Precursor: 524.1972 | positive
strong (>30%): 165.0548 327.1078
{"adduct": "[M+NH4]+", "neutral_mass": "506.1636", "formula": "C21H30O14", "fragments": "327.1078 C15H19O8+, 165.0548 C9H9O3+", "class": "Organooxygen compounds / Carbohydrates and carbohydrate conjugates", "groups": "ester; phenol; alcohol; methoxy; benzene ring", "smiles": "COc1cc(O)cc(C)c1C(=O)OC1C(CO)OC(OC2C(O)C(O)C(O)C(O)C2O)C(O)C1O", "instrument": "Orbitrap ID-X", "collision_energy": "NCE 15%"}
